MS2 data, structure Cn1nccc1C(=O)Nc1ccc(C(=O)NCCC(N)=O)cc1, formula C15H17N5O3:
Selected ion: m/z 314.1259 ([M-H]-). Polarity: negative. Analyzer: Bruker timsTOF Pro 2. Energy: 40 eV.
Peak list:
mass/charge	intensity	label
161.036	100	C8H5N2O2-
243.089	16	C12H11N4O2-
255.090	14	C13H11N4O2-
81.046	13	C4H5N2-
232.073	7	C11H10N3O3-
214.062	6	C11H8N3O2-
118.029	4	C7H4NO-
314.126	4	C15H16N5O3-
200.082	4	C11H10N3O-
147.055	3	C8H7N2O-
Ion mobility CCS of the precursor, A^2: 182.8
